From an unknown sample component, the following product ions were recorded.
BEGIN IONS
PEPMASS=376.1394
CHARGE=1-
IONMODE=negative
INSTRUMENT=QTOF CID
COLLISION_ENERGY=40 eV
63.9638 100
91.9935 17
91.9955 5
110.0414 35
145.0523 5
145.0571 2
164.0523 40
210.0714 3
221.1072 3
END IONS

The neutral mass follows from [M-H]- as 376.1394 + 1.0073 = 377.1467 Da.
Taking C20H24FNO3S from the 91 candidates at 10 ppm (+1.5 ppm error, RDBE 9).
Interpreting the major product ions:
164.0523 C9H7FNO-, loss of C11H16O2S
145.0523 C9H7NO-, loss of C11H16FO2S
110.0414 C6H5FN-, loss of C14H18O3S
91.9935 C2H4O2S-, loss of C18H19FNO
63.9638 O2S-, loss of C20H23FNO
Identified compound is 2-[(4-tert-butylphenyl)methanesulfonyl]-N-(2-fluorophenyl)propanamide; C20H24FNO3S; CC(C(=O)Nc1ccccc1F)S(=O)(=O)Cc1ccc(C(C)(C)C)cc1
